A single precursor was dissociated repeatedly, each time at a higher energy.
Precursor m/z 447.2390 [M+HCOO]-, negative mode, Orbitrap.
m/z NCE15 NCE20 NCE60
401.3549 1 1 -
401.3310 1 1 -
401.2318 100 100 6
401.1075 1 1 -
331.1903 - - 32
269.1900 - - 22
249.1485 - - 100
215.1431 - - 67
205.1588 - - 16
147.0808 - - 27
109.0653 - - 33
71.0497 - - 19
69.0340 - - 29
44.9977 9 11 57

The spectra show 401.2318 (C24H33O5-) as the strongest signal at low energy, with 249.1485 (C15H21O3-) taking its place at high energy.
1. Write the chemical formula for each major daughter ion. 401.2318 C24H33O5-, 331.1903 C20H27O4-, 269.1900 C19H25O-, 249.1485 C15H21O3-, 215.1431 C15H19O-, 205.1588 C14H21O-, 147.0808 C10H11O-, 109.0653 C7H9O-
2. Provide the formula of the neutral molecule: C24H34O5
3. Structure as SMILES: CC(CCC(=O)O)C1CCC2C3C(=O)CC4CC(=O)CCC4(C)C3CC(=O)C12C
4. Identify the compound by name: dehydrocholic acid
